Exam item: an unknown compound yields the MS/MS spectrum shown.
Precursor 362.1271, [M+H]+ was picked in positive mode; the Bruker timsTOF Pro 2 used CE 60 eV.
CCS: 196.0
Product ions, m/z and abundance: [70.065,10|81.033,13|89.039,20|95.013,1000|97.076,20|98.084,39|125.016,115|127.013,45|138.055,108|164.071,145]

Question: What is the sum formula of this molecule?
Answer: C18H20ClN3O3
Question: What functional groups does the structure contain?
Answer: amide, tertiary amine, benzene ring, piperazine, furan, aryl chloride
Question: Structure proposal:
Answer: c1(C(=O)N2CCN(CC(=O)NCc3ccc(Cl)cc3)CC2)ccco1
